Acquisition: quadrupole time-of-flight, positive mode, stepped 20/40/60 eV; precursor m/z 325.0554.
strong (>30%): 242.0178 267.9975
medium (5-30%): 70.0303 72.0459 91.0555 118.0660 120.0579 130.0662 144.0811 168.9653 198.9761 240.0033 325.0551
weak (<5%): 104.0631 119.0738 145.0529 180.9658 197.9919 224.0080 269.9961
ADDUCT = [M+H]+
FORMULA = C14H17BrN2O2
SMILES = O=C(NC1CC1)N1CCOC(c2ccccc2Br)C1
